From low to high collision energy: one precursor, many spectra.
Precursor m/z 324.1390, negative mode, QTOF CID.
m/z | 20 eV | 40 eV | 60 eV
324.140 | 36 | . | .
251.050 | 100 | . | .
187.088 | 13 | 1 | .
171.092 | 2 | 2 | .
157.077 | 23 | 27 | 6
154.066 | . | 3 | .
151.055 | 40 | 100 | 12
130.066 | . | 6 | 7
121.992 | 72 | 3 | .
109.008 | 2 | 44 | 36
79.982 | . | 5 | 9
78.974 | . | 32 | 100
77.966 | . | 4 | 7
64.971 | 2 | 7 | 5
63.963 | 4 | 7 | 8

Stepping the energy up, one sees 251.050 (C11H11N2O3S-) lose its lead to 78.974 (HNO2S-).
Determine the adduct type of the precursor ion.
[M-H]-
Major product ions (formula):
251.050 C11H11N2O3S-; 187.088 C11H11N2O-; 157.077 C10H9N2-; 151.055 C4H11N2O2S-; 121.992 C2H4NO3S-; 78.974 HNO2S-
Best-fit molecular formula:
C15H23N3O3S
Annotated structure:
c1ccc2[nH]cc(CC(CO)NS(=O)(=O)N(C)C(C)C)c2c1
